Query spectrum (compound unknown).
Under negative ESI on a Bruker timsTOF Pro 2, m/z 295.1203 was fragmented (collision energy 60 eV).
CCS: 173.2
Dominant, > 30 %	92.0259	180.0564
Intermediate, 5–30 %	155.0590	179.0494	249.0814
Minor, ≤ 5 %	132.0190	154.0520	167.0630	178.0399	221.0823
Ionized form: [M-H]-. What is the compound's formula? C16H16N4O2. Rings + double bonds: 11. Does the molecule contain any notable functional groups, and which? carbamate, benzene ring, imidazole, pyrimidine. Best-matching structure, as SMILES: CCOC(=O)Nc1c(-c2ccc(C)cc2)nc2ncccn12.
